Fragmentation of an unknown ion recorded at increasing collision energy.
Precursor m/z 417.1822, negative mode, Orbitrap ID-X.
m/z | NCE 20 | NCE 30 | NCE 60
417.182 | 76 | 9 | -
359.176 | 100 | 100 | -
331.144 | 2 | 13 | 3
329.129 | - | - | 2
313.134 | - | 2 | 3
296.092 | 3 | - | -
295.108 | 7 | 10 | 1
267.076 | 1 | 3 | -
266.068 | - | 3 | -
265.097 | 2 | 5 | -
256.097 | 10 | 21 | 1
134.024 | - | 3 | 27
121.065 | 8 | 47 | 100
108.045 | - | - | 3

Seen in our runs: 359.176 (C23H23N2O2-) tops the low-energy scan, 121.065 (C8H9O-) tops the high-energy scan.
- Give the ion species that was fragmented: [M-H]-
- Assign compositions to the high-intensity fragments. 359.176 C23H23N2O2-, 331.144 C21H19N2O2-, 134.024 C7H4NO2-, 121.065 C8H9O-
- Give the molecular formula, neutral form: C25H26N2O4
- Proposed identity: 3-{[(2,6-dimethylphenoxy)acetyl]amino}-N-(2-ethoxyphenyl)benzamide
- Any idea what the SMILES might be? CCOc1ccccc1NC(=O)c1cccc(NC(=O)COc2c(C)cccc2C)c1
